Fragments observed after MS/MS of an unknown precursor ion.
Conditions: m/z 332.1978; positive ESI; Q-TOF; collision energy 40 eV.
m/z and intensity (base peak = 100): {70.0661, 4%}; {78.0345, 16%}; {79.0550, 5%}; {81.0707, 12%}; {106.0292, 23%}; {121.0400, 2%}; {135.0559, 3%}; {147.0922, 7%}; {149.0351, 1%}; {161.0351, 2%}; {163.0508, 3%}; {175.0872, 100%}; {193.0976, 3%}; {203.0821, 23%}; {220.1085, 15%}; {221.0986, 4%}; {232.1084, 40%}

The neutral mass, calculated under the [M+H]+ assumption, is 332.1978 - 1.0073 = 331.1905 Da.
A 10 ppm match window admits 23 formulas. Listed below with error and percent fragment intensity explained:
C9H27FN7O3P +2.5 ppm, 63%
C18H25N3O3 +2.8 ppm, 84%
C11H22FN9O2 +7.5 ppm, 30%
Fragment-based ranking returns C18H25N3O3; error = +2.8 ppm, RDBE = 8.
Assigned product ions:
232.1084 C12H14N3O2+, loss of C6H12O
203.0821 C11H11N2O2+, loss of C7H15NO
175.0872 C10H11N2O+, loss of C8H15NO2
106.0292 C6H4NO+, loss of C12H22N2O2
78.0345 C5H4N+, loss of C13H22N2O3
Which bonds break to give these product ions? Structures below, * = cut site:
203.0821 *C(=O)c1cccc(C(=O)N2CCCC2)n1
175.0872 *c1cccc(C(=O)N2CCCC2)n1
78.0345 *c1cccc(*)n1
Note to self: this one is COC1(C)CCN(C(=O)c2cccc(C(=O)N3CCCC3)n2)CC1, C18H25N3O3.
